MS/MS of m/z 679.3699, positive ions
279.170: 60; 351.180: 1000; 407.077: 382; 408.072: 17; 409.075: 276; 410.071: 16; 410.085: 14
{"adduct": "[2M+Na]+", "formula": "C18H24N4O2", "instrument": "Bruker timsTOF Pro 2", "collision_energy": "20 eV", "ccs": "245.8"}
